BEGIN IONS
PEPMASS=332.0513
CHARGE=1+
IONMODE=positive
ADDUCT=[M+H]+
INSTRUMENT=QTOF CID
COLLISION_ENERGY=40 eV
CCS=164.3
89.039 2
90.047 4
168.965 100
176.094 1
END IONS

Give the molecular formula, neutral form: C14H14BrN5
SMILES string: CCn1cnc2c(NCc3ccccc3Br)ncnc21
